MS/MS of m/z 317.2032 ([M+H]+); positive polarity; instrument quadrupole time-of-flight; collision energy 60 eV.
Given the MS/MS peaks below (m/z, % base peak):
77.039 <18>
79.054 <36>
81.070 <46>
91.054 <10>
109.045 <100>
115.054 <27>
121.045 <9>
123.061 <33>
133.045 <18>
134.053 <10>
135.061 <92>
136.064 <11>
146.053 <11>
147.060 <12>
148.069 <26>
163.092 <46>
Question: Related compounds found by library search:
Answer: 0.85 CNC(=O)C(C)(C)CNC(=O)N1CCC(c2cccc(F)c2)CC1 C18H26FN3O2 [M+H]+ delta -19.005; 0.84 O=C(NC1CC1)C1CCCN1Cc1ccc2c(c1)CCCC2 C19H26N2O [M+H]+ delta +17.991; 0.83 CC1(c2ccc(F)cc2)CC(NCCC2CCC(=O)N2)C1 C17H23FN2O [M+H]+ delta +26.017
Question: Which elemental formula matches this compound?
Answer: C19H25FN2O
Question: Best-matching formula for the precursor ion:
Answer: C19H26FN2O+
Question: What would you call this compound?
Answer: 1-[2-(2-fluorophenyl)-4-methylpyrrolidine-1-carbonyl]-6-azaspiro[2.5]octane
Question: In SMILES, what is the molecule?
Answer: CC1CC(c2ccccc2F)N(C(=O)C2CC23CCNCC3)C1
